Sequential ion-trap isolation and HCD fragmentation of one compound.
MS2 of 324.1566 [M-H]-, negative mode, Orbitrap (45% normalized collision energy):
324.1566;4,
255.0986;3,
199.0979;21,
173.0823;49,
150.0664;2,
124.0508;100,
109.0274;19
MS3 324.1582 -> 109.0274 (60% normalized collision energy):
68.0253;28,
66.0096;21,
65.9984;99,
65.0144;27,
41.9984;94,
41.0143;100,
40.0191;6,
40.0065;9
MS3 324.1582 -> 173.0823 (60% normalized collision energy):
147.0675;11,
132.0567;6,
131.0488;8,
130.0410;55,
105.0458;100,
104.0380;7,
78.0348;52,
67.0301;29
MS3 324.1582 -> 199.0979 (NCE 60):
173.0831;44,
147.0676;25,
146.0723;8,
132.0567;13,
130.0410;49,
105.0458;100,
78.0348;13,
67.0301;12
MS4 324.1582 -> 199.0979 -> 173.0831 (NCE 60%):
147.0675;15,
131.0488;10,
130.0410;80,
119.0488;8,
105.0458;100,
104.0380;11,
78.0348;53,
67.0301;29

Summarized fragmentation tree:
C16H18N7O- -(C7H9N3O)-> C9H9N4-
C16H18N7O- -(C5H7N3O)-> C11H11N4- -(C2H2)-> C9H9N4-
Formula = C16H19N7O
Smiles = COc1cc(N2CCN(c3ncnc4cc(C)[nH]c34)CC2)ncn1
Name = 4-methoxy-6-(4-{6-methyl-5H-pyrrolo[3,2-d]pyrimidin-4-yl}piperazin-1-yl)pyrimidine
